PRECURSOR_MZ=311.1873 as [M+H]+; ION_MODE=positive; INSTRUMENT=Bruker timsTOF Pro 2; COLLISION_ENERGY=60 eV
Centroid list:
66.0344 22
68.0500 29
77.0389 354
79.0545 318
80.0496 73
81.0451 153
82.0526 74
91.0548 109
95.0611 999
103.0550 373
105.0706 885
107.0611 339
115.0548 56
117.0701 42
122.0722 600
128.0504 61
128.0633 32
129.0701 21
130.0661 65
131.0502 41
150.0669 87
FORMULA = C18H22N4O
SMILES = C=CCN(CCc1ccccc1)C(=O)NCc1ccnc(C)n1
NAME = 3-[(2-methylpyrimidin-4-yl)methyl]-1-(2-phenylethyl)-1-(prop-2-en-1-yl)urea
